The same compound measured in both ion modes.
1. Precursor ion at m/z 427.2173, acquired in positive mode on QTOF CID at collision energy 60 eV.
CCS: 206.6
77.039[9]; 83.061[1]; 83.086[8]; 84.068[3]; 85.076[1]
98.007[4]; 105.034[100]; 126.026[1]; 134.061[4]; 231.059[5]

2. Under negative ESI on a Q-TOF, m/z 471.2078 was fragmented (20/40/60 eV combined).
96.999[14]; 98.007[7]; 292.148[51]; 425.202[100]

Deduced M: 426.2100 from 427.2173 as [M+H]+; 426.2096 from 471.2078 as [M+HCOO]-.
Question: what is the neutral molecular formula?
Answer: C23H30N4O2S
Question: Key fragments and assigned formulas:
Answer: from the [M+H]+ precursor, 231.059 C12H11N2OS+, 134.061 C8H8NO+, 105.034 C7H5O+, 83.086 C6H11+, 77.039 C6H5+
Question: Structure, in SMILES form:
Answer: O=C(NCc1nc(CN2CCN(C(=O)C3CCCCC3)CC2)cs1)c1ccccc1
